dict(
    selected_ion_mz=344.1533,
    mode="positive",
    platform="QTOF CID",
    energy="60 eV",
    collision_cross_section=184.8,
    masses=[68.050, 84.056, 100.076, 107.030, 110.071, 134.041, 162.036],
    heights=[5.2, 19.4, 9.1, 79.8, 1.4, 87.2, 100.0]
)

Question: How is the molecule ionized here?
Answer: [M+H]+
Question: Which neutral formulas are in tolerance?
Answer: C12H21F4N5S (+1.9 ppm), C17H18FN5O2 (+4.6 ppm), C13H23F2NO7 (+5.1 ppm), C17H26FNOS2 (+5.9 ppm); 49 CHNOPSFCl formulas within 10 ppm
Question: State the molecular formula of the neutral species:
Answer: C17H18FN5O2
Question: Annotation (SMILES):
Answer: COC1CC(c2nncn2C)N(C(=O)c2cc3c(F)cccc3[nH]2)C1
